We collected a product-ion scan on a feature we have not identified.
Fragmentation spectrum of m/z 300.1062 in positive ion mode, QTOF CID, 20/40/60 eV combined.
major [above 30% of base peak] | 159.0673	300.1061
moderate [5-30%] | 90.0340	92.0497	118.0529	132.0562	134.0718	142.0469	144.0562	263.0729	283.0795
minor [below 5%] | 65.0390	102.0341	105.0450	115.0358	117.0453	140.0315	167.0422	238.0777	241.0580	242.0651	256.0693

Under [M+H]+, neutral M equals 300.1062 - 1.0073 = 299.0989 Da.
35 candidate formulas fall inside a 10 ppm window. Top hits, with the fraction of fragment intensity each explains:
C10H17N7S2 +0.8 ppm, 93%
C12H12F3N5O -1.6 ppm, 90%
C15H11F2N5 +2.2 ppm, 97%
C9H13N7O5 +3.7 ppm, 94%
C12H15F2N5S -9.0 ppm, 86%
m/z 238.0777 fits C14H9FN3+ from C15H11F2N5 but has no sub-formula in C9H13N7O5.
The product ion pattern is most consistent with C15H11F2N5 (mass error +2.2 ppm, RDBE 12).
So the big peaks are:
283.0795 C15H9F2N4+, loss of ammonia (H3N)
263.0729 C15H8FN4+, loss of FH4N
242.0651 C14H8F2N2+, loss of CH4N3
159.0673 C8H7N4+, loss of C7H5F2N
144.0562 C8H6N3+, loss of C7H6F2N2
142.0469 C7H6F2N+, loss of C8H6N4
117.0453 C7H5N2+, loss of C8H7F2N3
115.0358 C6H5F2+, loss of C9H7N5
Formula C15H11F2N5 - structure c1(F)ccc(C2NC(N)=Nc3nc4ccccc4n32)c(F)c1.
